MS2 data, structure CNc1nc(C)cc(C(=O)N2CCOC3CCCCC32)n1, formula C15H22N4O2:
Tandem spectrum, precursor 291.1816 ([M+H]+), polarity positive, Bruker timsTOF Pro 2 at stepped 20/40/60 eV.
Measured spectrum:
S [above 30% of base peak] | 291.183,122.072
M [5-30%] | 193.109,149.083,124.088,95.061,81.046
Collision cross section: 176.8
